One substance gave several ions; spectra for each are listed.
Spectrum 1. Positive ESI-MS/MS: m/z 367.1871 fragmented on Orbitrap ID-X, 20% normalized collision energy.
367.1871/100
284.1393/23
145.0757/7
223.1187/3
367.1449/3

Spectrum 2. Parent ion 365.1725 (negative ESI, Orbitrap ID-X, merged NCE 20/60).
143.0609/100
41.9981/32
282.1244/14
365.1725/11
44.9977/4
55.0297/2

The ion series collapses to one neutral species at 366.1798 from 367.1871 as [M+H]+; 366.1798 from 365.1725 as [M-H]-.
What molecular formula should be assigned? C19H22N6O2
Q: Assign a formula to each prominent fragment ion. from the [M-H]- precursor, 282.1244 C16H16N3O2-; 143.0609 C9H7N2-; 41.9981 CNO-
Tentative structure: Cn1ncnc1C(=O)NC1CC(Cn2ccnc2-c2ccccc2)CC1O
